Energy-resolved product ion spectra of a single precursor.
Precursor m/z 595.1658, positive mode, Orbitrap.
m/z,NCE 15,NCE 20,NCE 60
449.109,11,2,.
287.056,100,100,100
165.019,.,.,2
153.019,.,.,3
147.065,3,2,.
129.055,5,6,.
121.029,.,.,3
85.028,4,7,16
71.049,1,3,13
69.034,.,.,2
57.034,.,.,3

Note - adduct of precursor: [M+H]+. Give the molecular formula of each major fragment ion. 449.109 C21H21O11+, 287.056 C15H11O6+, 85.028 C4H5O2+, 71.049 C4H7O+. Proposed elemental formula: C27H30O15. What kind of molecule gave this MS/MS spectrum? Flavonoid glycosides. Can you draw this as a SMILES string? CC1OC(OC2C(O)C(CO)OC(Oc3c(-c4ccc(O)cc4)oc4cc(O)cc(O)c4c3=O)C2O)C(O)C(O)C1O. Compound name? 3''-O-L-Rhamnopyranosylastragalin. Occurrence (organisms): Peltophorum pterocarpum, Justicia laevilinguis, Justicia comata, Blepharis integrifolia.
